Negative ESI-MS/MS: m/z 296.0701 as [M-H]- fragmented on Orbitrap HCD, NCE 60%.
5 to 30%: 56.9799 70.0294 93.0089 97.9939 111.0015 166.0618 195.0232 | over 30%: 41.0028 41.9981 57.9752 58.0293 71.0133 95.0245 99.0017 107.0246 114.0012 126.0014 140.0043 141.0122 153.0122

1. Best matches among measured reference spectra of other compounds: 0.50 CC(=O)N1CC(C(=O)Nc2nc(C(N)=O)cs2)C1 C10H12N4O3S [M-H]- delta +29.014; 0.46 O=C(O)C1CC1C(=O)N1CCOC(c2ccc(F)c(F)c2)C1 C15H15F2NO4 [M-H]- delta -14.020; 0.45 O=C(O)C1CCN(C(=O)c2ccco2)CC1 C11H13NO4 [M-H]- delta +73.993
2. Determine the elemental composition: C12H15N3O4S
3. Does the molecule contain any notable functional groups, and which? amide; alcohol; thiazole
4. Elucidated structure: CC(=O)N1CC(C(=O)Nc2ncc(C3(O)COC3)s2)C1
